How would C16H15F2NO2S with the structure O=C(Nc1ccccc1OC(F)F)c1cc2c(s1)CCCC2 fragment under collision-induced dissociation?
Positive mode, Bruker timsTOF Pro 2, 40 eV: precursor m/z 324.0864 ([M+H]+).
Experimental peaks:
120.0446:51[C7H6NO+] 137.0422:30[C8H9S+] 165.0375:999 167.0341:53
